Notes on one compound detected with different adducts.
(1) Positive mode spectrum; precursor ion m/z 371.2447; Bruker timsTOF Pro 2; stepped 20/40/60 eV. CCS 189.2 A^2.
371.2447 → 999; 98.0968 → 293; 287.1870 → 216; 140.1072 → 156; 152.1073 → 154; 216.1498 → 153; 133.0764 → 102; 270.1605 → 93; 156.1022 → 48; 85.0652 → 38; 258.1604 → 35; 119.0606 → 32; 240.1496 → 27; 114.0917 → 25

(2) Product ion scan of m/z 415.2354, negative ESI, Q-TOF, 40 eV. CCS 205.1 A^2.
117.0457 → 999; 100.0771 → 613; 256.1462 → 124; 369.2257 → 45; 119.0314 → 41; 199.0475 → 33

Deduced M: 370.2374 from 371.2447 as [M+H]+; 370.2372 from 415.2354 as [M+HCOO]-.
1. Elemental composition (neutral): C21H30N4O2
2. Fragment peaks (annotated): from the [M+H]+ precursor, 287.1870 C16H23N4O+, 216.1498 C13H18N3+, 152.1073 C9H14NO+, 140.1072 C8H14NO+, 98.0968 C6H12N+
3. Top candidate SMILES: CC(C)CC(=O)NCCC(=O)N1CCCC(Cn2cnc3ccccc32)C1
4. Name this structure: N-(3-{3-[(1H-1,3-benzodiazol-1-yl)methyl]piperidin-1-yl}-3-oxopropyl)-3-methylbutanamide
